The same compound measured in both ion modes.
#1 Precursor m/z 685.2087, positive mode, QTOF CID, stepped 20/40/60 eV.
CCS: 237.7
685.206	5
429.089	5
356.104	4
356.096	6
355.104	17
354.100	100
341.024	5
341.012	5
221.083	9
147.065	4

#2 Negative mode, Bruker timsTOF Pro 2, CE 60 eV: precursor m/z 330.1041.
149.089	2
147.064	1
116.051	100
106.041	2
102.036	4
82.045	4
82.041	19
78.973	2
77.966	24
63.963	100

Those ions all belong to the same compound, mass 331.1097 from 685.2087 as [2M+Na]+, 331.1114 from 330.1041 as [M-H]-.
Predicted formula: C15H17N5O2S
Main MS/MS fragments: from the [2M+Na]+ precursor, 354.100 C15H17N5NaO2S+
Molecule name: 1-(3-cyanophenyl)-N-{2-methyl-5H,6H,7H,8H-[1,2,4]triazolo[1,5-a]pyridin-8-yl}methanesulfonamide
Structure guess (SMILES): Cc1nc2n(n1)CCCC2NS(=O)(=O)Cc1cccc(C#N)c1
